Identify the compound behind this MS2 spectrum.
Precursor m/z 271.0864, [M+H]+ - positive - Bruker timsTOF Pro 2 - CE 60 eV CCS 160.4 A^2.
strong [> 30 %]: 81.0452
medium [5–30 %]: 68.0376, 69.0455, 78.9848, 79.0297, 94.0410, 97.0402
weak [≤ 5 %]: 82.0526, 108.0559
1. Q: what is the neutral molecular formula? C10H14N4O3S
2. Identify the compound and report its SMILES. CC(C)c1noc(Cn2ccnc2S(C)(=O)=O)n1
